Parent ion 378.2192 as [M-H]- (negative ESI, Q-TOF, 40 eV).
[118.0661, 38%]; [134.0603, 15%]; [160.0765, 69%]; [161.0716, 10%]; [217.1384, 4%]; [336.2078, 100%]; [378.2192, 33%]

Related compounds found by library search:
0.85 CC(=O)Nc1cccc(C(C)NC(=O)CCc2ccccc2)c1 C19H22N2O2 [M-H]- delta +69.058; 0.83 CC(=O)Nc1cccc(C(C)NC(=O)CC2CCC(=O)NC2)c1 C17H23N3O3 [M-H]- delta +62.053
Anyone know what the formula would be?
C23H29N3O2
Interpreted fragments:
336.2078 C21H26N3O-, 161.0716 C9H9N2O-, 160.0765 C10H10NO-, 134.0603 C8H8NO-, 118.0661 C8H8N-
Molecular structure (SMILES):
CC(=O)Nc1cccc(C(C)NC(=O)C2CCN(Cc3ccccc3)CC2)c1
